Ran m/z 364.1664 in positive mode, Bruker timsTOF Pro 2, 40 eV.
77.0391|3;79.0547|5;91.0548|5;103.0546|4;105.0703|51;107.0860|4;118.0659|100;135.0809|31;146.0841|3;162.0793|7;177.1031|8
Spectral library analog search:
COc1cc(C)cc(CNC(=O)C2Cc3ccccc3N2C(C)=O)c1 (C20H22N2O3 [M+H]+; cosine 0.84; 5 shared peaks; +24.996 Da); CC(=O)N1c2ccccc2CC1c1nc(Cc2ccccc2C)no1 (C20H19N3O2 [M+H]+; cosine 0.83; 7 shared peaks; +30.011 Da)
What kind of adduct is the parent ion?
[M+H]+
Neutral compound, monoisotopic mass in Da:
363.1583
Formula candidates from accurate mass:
C14H27ClN5O2P (+0.1 ppm), C13H23ClFN7O2 (+1.5 ppm), C21H21N3O3 (+2.3 ppm), C19H23F2N3S (+2.9 ppm), C11H19F2N9O3 (+3.4 ppm); 68 CHNOPSFCl formulas within 10 ppm
What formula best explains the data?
C21H21N3O3
Number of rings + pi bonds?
13
Substructures:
amide, methoxy, benzene ring
Tentative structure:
C1c2ccccc2N(C(C)=O)C1c1nc(Cc2cc(C)ccc2OC)no1
